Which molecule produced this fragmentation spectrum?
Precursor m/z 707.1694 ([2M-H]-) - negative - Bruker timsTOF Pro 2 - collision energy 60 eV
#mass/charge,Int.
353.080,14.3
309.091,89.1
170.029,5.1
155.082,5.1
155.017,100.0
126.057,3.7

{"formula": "C15H18N2O6S", "smiles": "Cc1cc(S(=O)(=O)N2CCC3OCC(=O)NC3C2)ccc1C(=O)O", "name": "rac-4-{[(4aR,8aR)-3-oxo-octahydro-2H-pyrido[4,3-b][1,4]oxazin-6-yl]sulfonyl}-2-methylbenzoic acid"}
